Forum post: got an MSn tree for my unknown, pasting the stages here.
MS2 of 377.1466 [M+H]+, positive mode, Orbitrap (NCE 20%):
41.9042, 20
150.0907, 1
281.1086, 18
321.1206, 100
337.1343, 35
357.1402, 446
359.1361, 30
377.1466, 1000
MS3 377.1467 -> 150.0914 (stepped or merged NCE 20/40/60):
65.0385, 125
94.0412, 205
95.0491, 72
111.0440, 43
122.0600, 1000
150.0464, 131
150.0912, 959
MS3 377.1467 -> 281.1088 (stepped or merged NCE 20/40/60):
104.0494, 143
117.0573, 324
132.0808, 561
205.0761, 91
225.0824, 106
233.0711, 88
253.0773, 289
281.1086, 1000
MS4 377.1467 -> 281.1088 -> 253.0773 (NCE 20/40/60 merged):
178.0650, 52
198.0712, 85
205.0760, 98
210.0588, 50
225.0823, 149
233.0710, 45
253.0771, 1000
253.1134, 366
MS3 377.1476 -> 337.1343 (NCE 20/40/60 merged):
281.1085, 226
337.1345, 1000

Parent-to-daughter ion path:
C20H20F3N2O2+ -(C3H6F2O)-> C17H14FN2O+ -(C2H4)-> C15H10FN2O+
C20H20F3N2O2+ -(F2H2)-> C20H18FN2O2+
FORMULA	C20H19F3N2O2
NAME	N-(1-propanoyl-1,2,3,4-tetrahydroquinolin-7-yl)-2-(trifluoromethyl)benzamide
SMILES	c1(C(F)(F)F)ccccc1C(=O)Nc1ccc2c(c1)N(C(=O)CC)CCC2
